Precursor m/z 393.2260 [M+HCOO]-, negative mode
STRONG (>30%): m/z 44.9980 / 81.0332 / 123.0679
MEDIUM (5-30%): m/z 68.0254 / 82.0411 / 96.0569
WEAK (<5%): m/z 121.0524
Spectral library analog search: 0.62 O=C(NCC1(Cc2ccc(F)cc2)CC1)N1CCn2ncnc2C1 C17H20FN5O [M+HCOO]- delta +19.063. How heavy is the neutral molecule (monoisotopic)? 348.2274. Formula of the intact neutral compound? C17H28N6O2. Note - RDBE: 7. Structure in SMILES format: C1CCCCC1(CNC(=O)N1CCn2cnnc2C1)N1CCOCC1. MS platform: Orbitrap ID-X. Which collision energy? NCE 60.
